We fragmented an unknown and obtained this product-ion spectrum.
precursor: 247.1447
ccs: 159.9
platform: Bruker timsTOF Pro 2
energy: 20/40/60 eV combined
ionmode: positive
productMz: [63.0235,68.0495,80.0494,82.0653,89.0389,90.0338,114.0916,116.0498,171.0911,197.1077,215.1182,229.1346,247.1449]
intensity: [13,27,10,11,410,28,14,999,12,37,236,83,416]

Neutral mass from [M+H]+: 247.1447 - 1.0073 = 246.1374 Da.
Against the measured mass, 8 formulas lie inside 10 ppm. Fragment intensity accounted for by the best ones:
C7H18N8S -0.4 ppm, 3%
C11H19FN2O3 -2.2 ppm, 8%
C14H18N2O2 +2.4 ppm, 97%
C9H19ClN6 +5.9 ppm, 3%
C7H15FN8O +8.7 ppm, 56%
Best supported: C14H18N2O2, mass error +2.4 ppm, RDBE 7.
Identify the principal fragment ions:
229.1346 C14H17N2O+, loss of water (H2O)
215.1182 C13H15N2O+, loss of methanol (CH4O)
197.1077 C13H13N2+, loss of CH6O2
116.0498 C8H6N+, loss of C6H13NO2
89.0389 C7H5+, loss of C7H14N2O2
Q: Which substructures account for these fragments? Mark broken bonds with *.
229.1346 *CC1CC(OC)CN1Cc1ccc(C#N)cc1
197.1077 *CC1CC(*)CN1Cc1ccc(C#N)cc1
116.0498 *Cc1ccc(C#N)cc1
89.0389 *Cc1ccc(*)cc1
Compound: COC1CC(CO)N(Cc2ccc(C#N)cc2)C1; Formula: C14H18N2O2
Stereochemistry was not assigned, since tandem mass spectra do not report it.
